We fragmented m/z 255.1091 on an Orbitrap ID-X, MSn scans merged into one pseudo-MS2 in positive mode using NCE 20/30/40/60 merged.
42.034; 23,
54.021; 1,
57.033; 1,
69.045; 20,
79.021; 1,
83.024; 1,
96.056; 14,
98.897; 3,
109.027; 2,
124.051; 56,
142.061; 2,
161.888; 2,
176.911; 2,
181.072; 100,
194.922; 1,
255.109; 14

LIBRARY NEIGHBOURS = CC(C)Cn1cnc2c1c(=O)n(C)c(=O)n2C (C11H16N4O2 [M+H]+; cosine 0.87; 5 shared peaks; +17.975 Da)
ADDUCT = [M+H]+
NEUTRAL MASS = 254.1015
CANDIDATE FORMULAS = C10H14N4O4 (+1.3 ppm), C8H16F2N4OS (+2.1 ppm), C7H15FN4O5 (-3.2 ppm); 7 CHNOPSFCl formulas within 5 ppm
FORMULA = C10H14N4O4
PRECURSOR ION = C10H15N4O4+
NP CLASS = Alkaloids > Pseudoalkaloids > Purine alkaloids
GROUPS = alcohol, imidazole, pyrimidine
SMILES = O=c1n(C)c(=O)c2c(ncn2CC(O)CO)n1C
NAME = dyphylline
MAIN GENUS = Haplophyllum
